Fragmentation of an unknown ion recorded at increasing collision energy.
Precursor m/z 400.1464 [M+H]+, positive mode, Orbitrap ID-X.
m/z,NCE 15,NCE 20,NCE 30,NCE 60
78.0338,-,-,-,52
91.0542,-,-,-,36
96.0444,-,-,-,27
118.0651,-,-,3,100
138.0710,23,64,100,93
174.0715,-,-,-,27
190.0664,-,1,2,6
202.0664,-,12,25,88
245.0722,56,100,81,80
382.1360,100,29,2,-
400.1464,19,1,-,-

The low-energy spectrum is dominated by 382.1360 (C21H18F2N3O2+), the high-energy spectrum by 118.0651 (C8H8N+).
Question: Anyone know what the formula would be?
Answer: C21H19F2N3O3
Question: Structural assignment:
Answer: O=C(NCc1ccc(Oc2cccnc2)c(F)c1)NCC(O)c1ccc(F)cc1
